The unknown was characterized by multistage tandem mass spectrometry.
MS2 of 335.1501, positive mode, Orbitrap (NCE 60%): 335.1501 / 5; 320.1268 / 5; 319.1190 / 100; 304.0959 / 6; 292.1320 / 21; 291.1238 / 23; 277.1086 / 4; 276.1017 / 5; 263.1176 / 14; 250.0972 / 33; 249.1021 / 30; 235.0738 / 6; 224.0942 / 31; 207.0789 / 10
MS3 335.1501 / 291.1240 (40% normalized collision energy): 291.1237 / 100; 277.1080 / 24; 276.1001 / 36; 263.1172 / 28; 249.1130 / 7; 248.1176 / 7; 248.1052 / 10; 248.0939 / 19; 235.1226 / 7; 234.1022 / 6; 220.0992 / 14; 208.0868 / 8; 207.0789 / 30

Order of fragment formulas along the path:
C19H19N4O2+, minus C2H4O gives C17H15N4O+
adduct	[M+H]+
formula	C19H18N4O2
smiles	O=C1CC(C)C(c2ccc3nc(-c4ccc(OC)cc4)[nH]c3c2)=NN1
name	pimobendan
